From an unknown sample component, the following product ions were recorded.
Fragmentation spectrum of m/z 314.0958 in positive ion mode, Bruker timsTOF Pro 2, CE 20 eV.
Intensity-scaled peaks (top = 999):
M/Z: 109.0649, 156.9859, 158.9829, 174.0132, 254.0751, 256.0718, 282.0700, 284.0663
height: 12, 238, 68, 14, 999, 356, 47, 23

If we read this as [M+H]+, the neutral should be 314.0958 - 1.0073 = 313.0885 Da.
Taking C15H17ClFNO3 from the 53 candidates at 10 ppm (+1.4 ppm error, RDBE 7).
Assign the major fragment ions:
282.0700 C14H14ClFNO2+, loss of methanol (CH4O)
254.0751 C13H14ClFNO+, loss of C2H4O2
156.9859 C7H3ClFO+, loss of C8H15NO2
Cleaved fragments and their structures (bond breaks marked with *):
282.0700 *C(=O)C1(NC(=O)c2c(F)cccc2Cl)CCCCC1
254.0751 *C1(NC(=O)c2c(F)cccc2Cl)CCCCC1
156.9859 *C(=O)c1c(F)cccc1Cl
Assigned: methyl 1-(2-chloro-6-fluorobenzamido)cyclohexane-1-carboxylate / C15H17ClFNO3 / c1(Cl)cccc(F)c1C(=O)NC1(C(=O)OC)CCCCC1
